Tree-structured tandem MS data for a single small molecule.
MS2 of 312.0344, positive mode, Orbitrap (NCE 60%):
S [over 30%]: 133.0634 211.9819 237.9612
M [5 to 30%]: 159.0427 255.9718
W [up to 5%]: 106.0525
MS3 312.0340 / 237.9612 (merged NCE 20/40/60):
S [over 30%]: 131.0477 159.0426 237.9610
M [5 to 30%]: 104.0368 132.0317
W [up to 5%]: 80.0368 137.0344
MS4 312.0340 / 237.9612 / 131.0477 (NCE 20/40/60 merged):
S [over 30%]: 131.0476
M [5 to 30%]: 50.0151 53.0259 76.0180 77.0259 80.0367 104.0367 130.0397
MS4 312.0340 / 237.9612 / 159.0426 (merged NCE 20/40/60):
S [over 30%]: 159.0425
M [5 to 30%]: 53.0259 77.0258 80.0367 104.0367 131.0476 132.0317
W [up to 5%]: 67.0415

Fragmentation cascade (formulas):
C12H15BrN3O2+, minus C4H10O gives C8H5BrN3O+, minus CBrO gives C7H5N3+
C12H15BrN3O2+, minus C4H10O gives C8H5BrN3O+, minus Br gives C8H5N3O+
ADDUCT: [M+H]+
FORMULA: C12H14BrN3O2
SMILES: CC(C)(C)OC(=O)Nc1ccc2ncc(Br)n2c1
